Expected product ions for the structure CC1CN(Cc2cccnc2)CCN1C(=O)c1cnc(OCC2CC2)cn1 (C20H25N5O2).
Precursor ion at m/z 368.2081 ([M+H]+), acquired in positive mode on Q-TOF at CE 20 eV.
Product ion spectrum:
368.2094   100
275.1514   68
94.0663   39
314.1625   30
148.1127   12
221.1043   10
220.1092   4
177.0667   4
311.1505   3
